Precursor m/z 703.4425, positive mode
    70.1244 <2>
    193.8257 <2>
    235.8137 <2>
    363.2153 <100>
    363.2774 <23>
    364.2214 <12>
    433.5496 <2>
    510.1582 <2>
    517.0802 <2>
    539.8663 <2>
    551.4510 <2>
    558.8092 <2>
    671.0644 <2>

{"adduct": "[2M+Na]+", "neutral_mass": "340.2263", "formula": "C20H28N4O", "fragments": "363.2153 C20H28N4NaO+", "instrument": "Bruker timsTOF Pro 2", "collision_energy": "20 eV", "ccs": "274.8"}
